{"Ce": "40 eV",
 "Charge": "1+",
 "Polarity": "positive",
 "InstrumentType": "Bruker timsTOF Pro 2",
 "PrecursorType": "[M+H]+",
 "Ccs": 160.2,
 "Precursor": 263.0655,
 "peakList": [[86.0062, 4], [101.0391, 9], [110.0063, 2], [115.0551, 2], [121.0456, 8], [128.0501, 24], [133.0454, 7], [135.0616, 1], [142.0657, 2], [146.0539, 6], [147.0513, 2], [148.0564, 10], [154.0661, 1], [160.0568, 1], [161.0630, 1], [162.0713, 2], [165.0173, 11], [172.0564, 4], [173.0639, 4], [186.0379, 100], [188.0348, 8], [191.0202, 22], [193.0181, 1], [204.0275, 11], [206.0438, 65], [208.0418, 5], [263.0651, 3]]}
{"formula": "C13H11FN2OS", "smiles": "CNC(=O)c1cnc(C=Cc2ccccc2F)s1"}
